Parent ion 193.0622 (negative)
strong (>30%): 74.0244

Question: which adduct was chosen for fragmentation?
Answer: [M-H]-
Question: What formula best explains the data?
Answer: C9H10N2O3
Question: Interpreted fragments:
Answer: 74.0244 C2H4NO2-
Question: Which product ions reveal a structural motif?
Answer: 74.0244 = glycinate
Question: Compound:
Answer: [(anilinocarbonyl)amino]acetic acid
Question: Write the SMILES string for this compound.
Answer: N(CC(=O)O)C(=O)Nc1ccccc1
Question: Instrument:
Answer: Orbitrap ID-X
Question: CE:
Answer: merged NCE 15/20/60
